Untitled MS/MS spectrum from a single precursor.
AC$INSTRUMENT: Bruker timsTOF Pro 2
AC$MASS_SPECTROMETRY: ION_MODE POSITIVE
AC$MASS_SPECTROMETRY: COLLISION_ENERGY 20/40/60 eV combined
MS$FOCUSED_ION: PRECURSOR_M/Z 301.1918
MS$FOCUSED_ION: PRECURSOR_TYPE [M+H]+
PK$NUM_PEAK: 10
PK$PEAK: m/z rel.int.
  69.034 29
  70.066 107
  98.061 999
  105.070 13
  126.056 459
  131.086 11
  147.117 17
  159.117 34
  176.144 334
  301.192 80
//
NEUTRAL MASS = 300.1838
PRECURSOR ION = C18H25N2O2+
FORMULA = C18H24N2O2
SMILES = CC(C)c1cccc2c1CCN(C(=O)CN1CCCC1=O)C2
